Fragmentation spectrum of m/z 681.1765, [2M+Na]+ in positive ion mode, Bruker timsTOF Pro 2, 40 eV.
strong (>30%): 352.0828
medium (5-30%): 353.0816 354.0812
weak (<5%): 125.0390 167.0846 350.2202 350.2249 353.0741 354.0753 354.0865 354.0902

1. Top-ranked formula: C14H19NO6S
2. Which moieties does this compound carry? carboxylic acid, sulfonamide, benzene ring
3. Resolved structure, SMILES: CN(CC1COCCO1)S(=O)(=O)c1ccc(CC(=O)O)cc1
